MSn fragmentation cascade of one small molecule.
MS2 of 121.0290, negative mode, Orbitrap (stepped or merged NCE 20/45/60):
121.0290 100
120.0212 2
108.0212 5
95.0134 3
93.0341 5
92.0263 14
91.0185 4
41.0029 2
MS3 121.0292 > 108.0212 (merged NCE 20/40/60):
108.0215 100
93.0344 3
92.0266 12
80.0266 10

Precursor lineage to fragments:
C7H5O2- -(CH)-> C6H4O2-
{"adduct": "[M-H]-", "formula": "C7H6O2", "smiles": "O=Cc1ccc(O)cc1", "name": "4-hydroxybenzaldehyde"}
